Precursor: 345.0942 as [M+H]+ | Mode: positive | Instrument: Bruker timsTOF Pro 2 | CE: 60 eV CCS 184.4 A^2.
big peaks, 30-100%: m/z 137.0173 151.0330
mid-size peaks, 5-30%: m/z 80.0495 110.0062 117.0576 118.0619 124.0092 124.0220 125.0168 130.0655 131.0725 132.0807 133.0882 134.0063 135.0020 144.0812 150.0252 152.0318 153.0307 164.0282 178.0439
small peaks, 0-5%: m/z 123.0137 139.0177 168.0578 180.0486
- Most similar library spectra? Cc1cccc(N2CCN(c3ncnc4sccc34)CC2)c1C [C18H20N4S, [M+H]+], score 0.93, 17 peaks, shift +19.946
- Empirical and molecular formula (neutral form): C17H17ClN4S
- Fragmentation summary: 178.0439 C8H8N3S+, 164.0282 C7H6N3S+, 137.0173 C6H5N2S+, 135.0020 C6H3N2S+, 117.0576 C8H7N+
- 2D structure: Cc1ccc(Cl)cc1N1CCN(c2ncnc3sccc23)CC1
